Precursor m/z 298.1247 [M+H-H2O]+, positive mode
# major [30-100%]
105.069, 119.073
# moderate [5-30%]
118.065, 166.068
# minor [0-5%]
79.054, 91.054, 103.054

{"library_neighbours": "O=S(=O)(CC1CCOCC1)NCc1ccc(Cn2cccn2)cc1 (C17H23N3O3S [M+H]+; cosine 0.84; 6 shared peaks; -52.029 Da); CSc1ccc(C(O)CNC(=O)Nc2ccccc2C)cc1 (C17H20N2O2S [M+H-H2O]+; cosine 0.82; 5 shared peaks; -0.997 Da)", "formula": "C18H21NO2S", "fragments": "166.068 C9H12NS+, 119.073 C8H9N+, 118.065 C8H8N+, 105.069 C8H9+", "smiles": "CSc1ccc(C(O)CNC(=O)Cc2cccc(C)c2)cc1", "instrument": "Orbitrap ID-X", "collision_energy": "60% (normalized)"}
